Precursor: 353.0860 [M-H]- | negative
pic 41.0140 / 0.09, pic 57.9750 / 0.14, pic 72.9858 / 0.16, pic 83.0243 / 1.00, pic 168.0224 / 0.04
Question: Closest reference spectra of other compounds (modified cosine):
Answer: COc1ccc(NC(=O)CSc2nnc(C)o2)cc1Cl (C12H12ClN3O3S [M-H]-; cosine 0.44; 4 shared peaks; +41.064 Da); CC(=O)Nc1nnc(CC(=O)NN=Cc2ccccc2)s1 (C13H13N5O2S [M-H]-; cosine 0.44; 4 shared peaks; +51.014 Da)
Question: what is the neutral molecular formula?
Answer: C13H18N6O2S2
Question: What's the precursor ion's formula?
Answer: C13H17N6O2S2-
Question: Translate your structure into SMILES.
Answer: CC(=O)Nc1nnc(CCCCCc2nnc(NC(C)=O)s2)s1
Question: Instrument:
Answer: Orbitrap ID-X
Question: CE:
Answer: NCE 60
